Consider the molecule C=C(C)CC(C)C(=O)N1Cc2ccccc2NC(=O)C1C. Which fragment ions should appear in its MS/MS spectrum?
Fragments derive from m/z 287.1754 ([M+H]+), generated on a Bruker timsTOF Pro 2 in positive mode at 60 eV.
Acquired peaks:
m/z (Th)	abundance
77.0396	157
79.0550	100
91.0550	44
106.0659	999
117.0577	22
